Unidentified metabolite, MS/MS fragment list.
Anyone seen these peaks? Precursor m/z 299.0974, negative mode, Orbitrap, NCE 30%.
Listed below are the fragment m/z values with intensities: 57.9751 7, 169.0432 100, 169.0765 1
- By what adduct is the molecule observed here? [M-H]-
- Enter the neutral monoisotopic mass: 300.1045
- Which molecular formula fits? C15H16N4OS
- Determine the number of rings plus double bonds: 10
- Please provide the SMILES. CCCc1cc(=O)nc(SCc2nc3ccccc3[nH]2)[nH]1
